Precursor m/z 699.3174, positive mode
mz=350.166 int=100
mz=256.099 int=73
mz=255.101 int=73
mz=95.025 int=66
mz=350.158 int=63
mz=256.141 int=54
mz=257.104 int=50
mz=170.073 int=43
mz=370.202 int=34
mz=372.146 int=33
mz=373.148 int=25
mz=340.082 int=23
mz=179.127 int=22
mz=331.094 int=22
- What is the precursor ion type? [2M+H]+
- Neutral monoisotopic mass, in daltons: 349.1539
- Identify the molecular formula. C19H19N5O2
- Canonical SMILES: N#CCC1(CN2C(=O)CCc3cc(NC(=O)c4cn[nH]c4)ccc32)CC1
- Instrument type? Bruker timsTOF Pro 2
- CE: 60 eV
- CCS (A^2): 251.3
